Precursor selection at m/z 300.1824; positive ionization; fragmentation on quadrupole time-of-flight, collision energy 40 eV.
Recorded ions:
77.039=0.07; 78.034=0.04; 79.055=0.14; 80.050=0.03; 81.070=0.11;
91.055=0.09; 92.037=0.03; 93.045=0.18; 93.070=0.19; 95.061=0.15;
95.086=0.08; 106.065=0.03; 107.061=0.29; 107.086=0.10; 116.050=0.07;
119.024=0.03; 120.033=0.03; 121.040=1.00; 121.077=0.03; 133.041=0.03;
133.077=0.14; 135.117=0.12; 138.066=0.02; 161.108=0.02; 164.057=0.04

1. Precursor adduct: [M+H]+
2. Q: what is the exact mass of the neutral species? 299.1746
3. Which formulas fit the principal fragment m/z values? 135.117 C10H15+; 93.070 C7H9+; 79.055 C6H7+
4. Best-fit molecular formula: C16H21N5O
5. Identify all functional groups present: amide; pyridine
6. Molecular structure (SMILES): O=C(NC1CCCCC12CCCC2)c1ccc2nnnn2c1
